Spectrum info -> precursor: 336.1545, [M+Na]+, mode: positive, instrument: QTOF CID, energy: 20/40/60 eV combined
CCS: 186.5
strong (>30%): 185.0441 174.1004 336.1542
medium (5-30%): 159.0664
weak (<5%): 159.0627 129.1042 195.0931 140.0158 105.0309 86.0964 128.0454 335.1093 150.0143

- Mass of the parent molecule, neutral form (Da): 313.1651
- Give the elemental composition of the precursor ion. C15H19N7NaO+
- Top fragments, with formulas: 185.0441 C7H6N4NaO+, 174.1004 C8H13N3Na+, 159.0664 C8H7N4+, 159.0627 C6H8N4Na+
- Best-fit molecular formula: C15H19N7O
- Best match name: 1-(6-tert-butylpyridazin-3-yl)-3-[1-(2-cyanoethyl)-1H-pyrazol-3-yl]urea
- Assigned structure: CC(C)(C)c1ccc(NC(=O)Nc2ccn(CCC#N)n2)nn1
